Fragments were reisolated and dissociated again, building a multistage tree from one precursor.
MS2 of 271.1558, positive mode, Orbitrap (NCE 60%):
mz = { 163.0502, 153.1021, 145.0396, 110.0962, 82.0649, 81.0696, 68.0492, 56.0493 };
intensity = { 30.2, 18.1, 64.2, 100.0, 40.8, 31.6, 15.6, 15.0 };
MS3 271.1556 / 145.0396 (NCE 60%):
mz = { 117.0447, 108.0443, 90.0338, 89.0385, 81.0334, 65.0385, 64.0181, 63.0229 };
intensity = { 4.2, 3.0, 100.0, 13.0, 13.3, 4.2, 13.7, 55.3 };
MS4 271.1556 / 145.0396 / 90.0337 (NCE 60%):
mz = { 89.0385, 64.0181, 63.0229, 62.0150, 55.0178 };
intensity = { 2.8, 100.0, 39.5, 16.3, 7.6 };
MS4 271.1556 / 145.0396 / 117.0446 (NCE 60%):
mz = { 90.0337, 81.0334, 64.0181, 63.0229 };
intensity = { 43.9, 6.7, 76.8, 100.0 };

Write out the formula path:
C15H19N4O+, minus C7H14N2 gives C8H5N2O+, minus C2HNO gives C6H4N+
C15H19N4O+, minus C7H14N2 gives C8H5N2O+, minus CO gives C7H5N2+
adduct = [M+H]+
formula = C15H18N4O
class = Organoheterocyclic compounds / Benzopyrazoles
smiles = O=C(NC1CN2CCC1CC2)c1n[nH]c2ccccc12
name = Facinicline
